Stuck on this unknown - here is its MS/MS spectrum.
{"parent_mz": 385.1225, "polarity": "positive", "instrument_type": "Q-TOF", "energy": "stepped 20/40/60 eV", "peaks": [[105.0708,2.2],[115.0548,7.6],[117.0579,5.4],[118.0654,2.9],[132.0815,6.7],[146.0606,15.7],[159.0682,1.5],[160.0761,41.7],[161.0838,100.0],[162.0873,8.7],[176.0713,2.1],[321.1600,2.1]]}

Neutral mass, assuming [M+H]+: 385.1225 - 1.0073 = 384.1152 Da.
Elemental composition C20H20N2O4S (+2.2 ppm, RDBE 12), picked from 152 formulas within 10 ppm.
Fragment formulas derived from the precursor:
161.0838 C10H11NO+, loss of C10H10NO3S
160.0761 C10H10NO+, loss of C10H11NO3S
146.0606 C9H8NO+, loss of C11H13NO3S
132.0815 C9H10N+, loss of C11H11NO4S
117.0579 C8H7N+, loss of C12H14NO4S
115.0548 C9H7+, loss of C11H14N2O4S
Structural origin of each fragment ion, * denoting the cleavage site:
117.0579 *c1ccc2c(c1)N(*)CC2
The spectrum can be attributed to 1-acetyl-N-(2,3-dimethyl-1-benzofuran-5-yl)-2,3-dihydro-1H-indole-6-sulfonamide, C20H20N2O4S, CC(=O)N1CCc2ccc(S(=O)(=O)Nc3ccc4oc(C)c(C)c4c3)cc21.
